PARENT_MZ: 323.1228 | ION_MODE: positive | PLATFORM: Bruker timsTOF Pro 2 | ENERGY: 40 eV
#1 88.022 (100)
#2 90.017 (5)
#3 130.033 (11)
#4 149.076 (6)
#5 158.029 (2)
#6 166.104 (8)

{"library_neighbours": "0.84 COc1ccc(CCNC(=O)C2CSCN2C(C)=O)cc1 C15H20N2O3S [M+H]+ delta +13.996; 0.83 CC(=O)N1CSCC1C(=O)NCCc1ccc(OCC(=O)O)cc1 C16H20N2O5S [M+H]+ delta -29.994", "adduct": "[M+H]+", "candidate_formulas": "C9H19N6O5P (+0.2 ppm), C16H19FN2O2S (+1.2 ppm), C11H14N8O4 (+5.3 ppm), C7H18F3N6O3P (+7.8 ppm), C14H18F4N2S (+8.8 ppm); 57 CHNOPSFCl formulas within 10 ppm", "formula": "C16H19FN2O2S", "fragments": "166.104 C10H13FN+, 130.033 C5H8NOS+, 88.022 C3H6NS+", "rdbe": "8", "smiles": "CC(=O)N1CSCC1C(=O)N1CCc2cc(F)ccc2C1C"}
